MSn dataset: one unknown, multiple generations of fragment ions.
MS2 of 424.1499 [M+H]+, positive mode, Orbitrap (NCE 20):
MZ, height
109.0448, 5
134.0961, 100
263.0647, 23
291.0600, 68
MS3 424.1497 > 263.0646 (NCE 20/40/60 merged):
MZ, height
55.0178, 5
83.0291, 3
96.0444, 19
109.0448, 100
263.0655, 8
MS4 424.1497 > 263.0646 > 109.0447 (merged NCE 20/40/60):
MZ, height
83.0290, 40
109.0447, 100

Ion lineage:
C23H23FN3O2S+ -(C10H11NO)-> C13H12FN2OS+ -(C6H6N2OS)-> C7H6F+
Q: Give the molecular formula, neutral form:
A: C23H22FN3O2S
Q: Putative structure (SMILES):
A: Cc1[nH]c(SCc2ccccc2F)nc(=O)c1CC(=O)N1CCc2ccccc2C1
